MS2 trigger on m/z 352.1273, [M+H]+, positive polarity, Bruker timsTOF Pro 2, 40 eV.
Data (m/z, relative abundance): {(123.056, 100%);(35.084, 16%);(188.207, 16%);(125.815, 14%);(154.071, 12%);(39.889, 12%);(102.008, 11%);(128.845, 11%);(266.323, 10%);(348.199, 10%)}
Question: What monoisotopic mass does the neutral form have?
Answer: 351.1195
Question: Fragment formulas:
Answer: 123.056 C6H7N2O+, 102.008 C5N3+
Question: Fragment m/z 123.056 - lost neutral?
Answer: C11H10F3NO
Question: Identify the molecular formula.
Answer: C17H16F3N3O2
Question: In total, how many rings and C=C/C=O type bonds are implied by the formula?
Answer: 10
Question: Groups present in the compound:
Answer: amide, benzene ring, pyrimidine, trifluoromethyl
Question: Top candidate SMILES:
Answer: O=C(CCc1ccccc1C(F)(F)F)N1CCc2nc[nH]c(=O)c2C1
